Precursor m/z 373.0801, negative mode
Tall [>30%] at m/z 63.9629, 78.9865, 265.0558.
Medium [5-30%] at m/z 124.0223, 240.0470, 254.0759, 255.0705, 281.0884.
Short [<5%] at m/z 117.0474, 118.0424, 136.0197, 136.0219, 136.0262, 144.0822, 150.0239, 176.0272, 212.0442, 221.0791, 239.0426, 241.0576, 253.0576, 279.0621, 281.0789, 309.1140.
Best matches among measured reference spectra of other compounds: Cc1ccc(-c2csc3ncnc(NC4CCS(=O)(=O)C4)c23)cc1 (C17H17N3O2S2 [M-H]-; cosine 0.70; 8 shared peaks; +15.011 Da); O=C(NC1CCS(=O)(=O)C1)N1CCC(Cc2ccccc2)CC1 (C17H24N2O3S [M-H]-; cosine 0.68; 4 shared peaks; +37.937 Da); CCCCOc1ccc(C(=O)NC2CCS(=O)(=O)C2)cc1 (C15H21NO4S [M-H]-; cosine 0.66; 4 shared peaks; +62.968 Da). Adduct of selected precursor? [M-H]-. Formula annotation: C17H18N4O2S2. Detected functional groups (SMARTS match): sulfone, pyridine, thiophene, pyrimidine. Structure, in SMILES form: Cc1sc2nc(-c3cccnc3)nc(NC3CCS(=O)(=O)C3)c2c1C. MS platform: Bruker timsTOF Pro 2. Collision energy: 60 eV. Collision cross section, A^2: 191.0.
